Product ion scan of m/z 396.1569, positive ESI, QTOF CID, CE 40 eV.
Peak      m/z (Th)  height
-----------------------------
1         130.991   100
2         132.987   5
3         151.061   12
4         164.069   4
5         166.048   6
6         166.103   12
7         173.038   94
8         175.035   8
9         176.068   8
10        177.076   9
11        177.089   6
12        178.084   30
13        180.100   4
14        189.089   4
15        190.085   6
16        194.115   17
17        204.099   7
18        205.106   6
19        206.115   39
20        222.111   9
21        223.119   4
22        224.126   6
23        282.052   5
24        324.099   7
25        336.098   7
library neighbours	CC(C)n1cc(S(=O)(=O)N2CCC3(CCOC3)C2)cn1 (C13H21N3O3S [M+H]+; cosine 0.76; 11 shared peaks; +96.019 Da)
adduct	[M+H]+
formula	C16H24F3N3O3S
fragments	206.115 C10H15F3N+; 194.115 C9H15F3N+; 178.084 C8H11F3N+; 176.068 C8H9F3N+; 130.991 C3H3N2O2S+
smiles	CC(C)n1cc(S(=O)(=O)N2CCC(C(F)(F)F)C3(CCOCC3)C2)cn1
